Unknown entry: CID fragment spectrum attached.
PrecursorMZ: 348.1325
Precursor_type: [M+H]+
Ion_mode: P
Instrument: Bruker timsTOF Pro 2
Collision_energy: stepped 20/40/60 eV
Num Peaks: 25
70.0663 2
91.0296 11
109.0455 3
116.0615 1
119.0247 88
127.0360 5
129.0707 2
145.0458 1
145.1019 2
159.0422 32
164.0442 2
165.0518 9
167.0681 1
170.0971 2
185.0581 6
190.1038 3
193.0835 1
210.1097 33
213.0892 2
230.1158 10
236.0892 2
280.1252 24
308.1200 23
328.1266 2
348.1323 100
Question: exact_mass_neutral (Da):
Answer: 347.1245
Question: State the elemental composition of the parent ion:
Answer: C18H17F3N3O+
Question: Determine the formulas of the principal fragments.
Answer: 308.1200 C18H15FN3O+, 230.1158 C12H15F3N+, 185.0581 C10H8F3+, 159.0422 C8H6F3+, 119.0247 C6H3N2O+, 91.0296 C5H3N2+
Question: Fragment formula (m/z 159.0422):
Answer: C8H6F3+
Question: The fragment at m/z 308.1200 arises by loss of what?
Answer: F2H2
Question: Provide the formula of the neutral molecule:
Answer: C18H16F3N3O
Question: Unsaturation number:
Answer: 11
Question: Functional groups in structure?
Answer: amide; nitrile; benzene ring; piperidine; trifluoromethyl
Question: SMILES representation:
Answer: N#Cc1cc(C(=O)N2CCCC(c3cccc(C(F)(F)F)c3)C2)c[nH]1
Question: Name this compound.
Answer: 4-{3-[3-(trifluoromethyl)phenyl]piperidine-1-carbonyl}-1H-pyrrole-2-carbonitrile
